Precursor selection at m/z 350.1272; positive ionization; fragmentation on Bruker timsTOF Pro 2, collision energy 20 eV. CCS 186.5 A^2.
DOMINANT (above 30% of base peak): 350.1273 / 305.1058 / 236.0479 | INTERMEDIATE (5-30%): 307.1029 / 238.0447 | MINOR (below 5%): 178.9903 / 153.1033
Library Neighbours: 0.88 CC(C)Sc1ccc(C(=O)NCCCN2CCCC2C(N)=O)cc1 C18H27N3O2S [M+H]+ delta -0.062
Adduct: [M+H]+
Formula: C17H20ClN3O3
Fragments: 305.1058 C16H18ClN2O2+; 236.0479 C12H11ClNO2+
Rdbe: 9
Groups: amide, tertiary amine, benzene ring, pyrrolidine, furan, aryl chloride
Smiles: NC(=O)C1CCCN1CCCNC(=O)c1cc2cc(Cl)ccc2o1
